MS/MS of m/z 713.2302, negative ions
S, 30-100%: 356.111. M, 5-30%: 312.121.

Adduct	[2M-H]-
Formula	C17H18F3NO4
Precursor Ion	C34H35F6N2O8-
Instrument	Bruker timsTOF Pro 2
Collision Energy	40 eV
Ccs	251.0
